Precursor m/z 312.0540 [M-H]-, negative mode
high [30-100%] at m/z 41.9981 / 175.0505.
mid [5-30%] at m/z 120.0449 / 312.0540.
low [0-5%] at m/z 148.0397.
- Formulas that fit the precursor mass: C7H13F5N3O3P (-0.6 ppm), C11H17F2NO3S2 (-1.6 ppm), C16H12ClN3O2 (-1.7 ppm), C11H15ClF3N3S (-4.6 ppm); 30 CHNOPSFCl formulas within 5 ppm
- Chemical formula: C16H12ClN3O2
- Give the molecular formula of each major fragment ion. 120.0449 C7H6NO-, 41.9981 CNO-
- Anything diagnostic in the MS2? 41.9981 = cyanate
- What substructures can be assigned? amide, benzene ring, aryl chloride
- What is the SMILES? O=C(NCc1nc(-c2ccc(Cl)cc2)no1)c1ccccc1
- MS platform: Orbitrap ID-X
- Energy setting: NCE 15%
